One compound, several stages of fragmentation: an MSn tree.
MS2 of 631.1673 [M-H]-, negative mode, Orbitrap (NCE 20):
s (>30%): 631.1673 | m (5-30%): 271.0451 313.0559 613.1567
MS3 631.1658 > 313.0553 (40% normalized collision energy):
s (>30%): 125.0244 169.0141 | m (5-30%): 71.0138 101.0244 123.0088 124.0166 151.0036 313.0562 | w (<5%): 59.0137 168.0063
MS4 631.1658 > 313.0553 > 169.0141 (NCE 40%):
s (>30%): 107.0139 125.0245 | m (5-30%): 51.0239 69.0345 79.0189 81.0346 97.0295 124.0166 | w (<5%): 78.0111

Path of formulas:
C30H31O15- -(C17H18O6)-> C13H13O9- -(C6H8O4)-> C7H5O5-
{"formula": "C30H32O15", "np_class": "Terpenoids; Monoterpenoids; Pinane monoterpenoids", "name": "galloylpaeoniflorin", "smiles": "CC12CC3(O)OC(O1)C1(COC(=O)c4ccccc4)C3CC21OC1OC(COC(=O)c2cc(O)c(O)c(O)c2)C(O)C(O)C1O", "reported_from": "Paeonia lactiflora, Paeonia suffruticosa, Paeonia veitchii, among others"}
